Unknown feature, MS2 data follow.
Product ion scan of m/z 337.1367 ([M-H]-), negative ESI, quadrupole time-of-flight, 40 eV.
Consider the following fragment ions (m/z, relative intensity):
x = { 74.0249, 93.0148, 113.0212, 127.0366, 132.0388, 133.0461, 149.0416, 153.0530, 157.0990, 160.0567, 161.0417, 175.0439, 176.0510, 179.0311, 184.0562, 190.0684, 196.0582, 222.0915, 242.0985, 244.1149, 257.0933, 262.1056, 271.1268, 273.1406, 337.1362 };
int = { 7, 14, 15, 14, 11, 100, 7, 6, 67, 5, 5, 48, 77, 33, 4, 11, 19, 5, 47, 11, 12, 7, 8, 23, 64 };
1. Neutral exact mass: 338.1442
2. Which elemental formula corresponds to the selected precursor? C17H19F2N2O3-
3. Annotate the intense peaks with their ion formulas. 242.0985 C15H13FNO-, 179.0311 C10H5F2O-, 175.0439 C10H6FNO-, 157.0990 C7H13N2O2-, 133.0461 C9H6F-
4. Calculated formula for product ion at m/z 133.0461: C9H6F-
5. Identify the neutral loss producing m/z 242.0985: C2H6FNO2
6. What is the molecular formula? C17H20F2N2O3
7. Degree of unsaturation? 8
8. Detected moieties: carboxylic acid; amide; secondary amine; benzene ring; pyrrolidine; aryl fluoride
9. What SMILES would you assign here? CC1(NCC(=O)O)CCN(C(=O)C2CC2c2ccc(F)cc2F)C1
